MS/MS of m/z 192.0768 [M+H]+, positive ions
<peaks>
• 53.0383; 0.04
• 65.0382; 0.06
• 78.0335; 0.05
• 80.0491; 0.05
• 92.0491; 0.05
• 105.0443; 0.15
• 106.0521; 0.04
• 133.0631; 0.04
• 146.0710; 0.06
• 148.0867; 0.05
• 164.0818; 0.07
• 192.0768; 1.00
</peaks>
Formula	C9H9N3O2
Smiles	Cc1cc(C(=O)O)c2cnn(C)c2n1
Name	1,6-dimethyl-1H-pyrazolo[3,4-b]pyridine-4-carboxylic acid
Instrument	Orbitrap ID-X
Collision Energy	NCE 20/45/60 merged
